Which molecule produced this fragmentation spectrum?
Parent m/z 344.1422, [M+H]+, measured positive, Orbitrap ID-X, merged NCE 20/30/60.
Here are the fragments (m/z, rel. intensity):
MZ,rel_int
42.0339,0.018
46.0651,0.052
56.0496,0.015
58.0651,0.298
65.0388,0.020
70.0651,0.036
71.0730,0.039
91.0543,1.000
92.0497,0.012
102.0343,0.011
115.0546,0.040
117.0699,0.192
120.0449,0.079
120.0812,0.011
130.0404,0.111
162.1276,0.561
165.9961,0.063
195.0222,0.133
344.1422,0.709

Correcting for [M+H]+, the parent compound comes out at 344.1422 - 1.0073 = 343.1349 Da.
Of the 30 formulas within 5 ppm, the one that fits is C18H21N3O2S (-1.5 ppm, RDBE 10).
Assigned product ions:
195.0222 C8H7N2O2S+, loss of C10H15N
162.1276 C11H16N+, loss of C7H6N2O2S
117.0699 C9H9+, loss of C9H13N3O2S
91.0543 C7H7+, loss of C11H15N3O2S; benzyl/tropylium
58.0651 C3H8N+, loss of C15H14N2O2S; dimethyliminium
Our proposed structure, CN(C)CC(Cc1ccccc1)NS(=O)(=O)c1ccc(C#N)cc1, matches the formula C18H21N3O2S.
